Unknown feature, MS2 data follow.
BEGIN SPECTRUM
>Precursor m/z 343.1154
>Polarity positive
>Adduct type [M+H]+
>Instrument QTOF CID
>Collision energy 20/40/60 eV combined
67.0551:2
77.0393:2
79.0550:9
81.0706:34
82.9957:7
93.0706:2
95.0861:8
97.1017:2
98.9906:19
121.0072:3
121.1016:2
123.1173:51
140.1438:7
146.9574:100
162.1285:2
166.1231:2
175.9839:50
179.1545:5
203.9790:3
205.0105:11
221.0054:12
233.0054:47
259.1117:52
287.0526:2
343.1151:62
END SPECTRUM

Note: [M+H]+ assumed; M = 343.1154 - 1.0073 = 342.1081 Da.
Formula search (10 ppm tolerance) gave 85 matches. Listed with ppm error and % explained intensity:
C12H23FN2O4S2 -0.6 ppm, 75%
C11H19FN2O9 +1.9 ppm, 70%
C13H16F2N6OS +2.0 ppm, 61%
C15H22N2O3S2 +2.7 ppm, 87%
Best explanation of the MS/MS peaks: C15H22N2O3S2 (+2.7 ppm, RDBE 6).
Assign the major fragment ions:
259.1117 C11H19N2O3S+, loss of C4H4S
175.9839 C5H6NO2S2+, loss of C10H17NO
146.9574 C4H3O2S2+, loss of C11H20N2O
140.1438 C9H18N+, loss of C6H5NO3S2
123.1173 C9H15+, loss of C6H8N2O3S2
95.0861 C7H11+, loss of C8H12N2O3S2
82.9957 C4H3S+, loss of C11H20N2O3S
81.0706 C6H9+, loss of C9H14N2O3S2
79.0550 C6H7+, loss of C9H16N2O3S2
Compound: N-[2-(4-tert-butyl-1,2,3,6-tetrahydropyridin-1-yl)-2-oxoethyl]thiophene-2-sulfonamide. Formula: C15H22N2O3S2. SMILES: CC(C)(C)C1=CCN(C(=O)CNS(=O)(=O)c2cccs2)CC1.
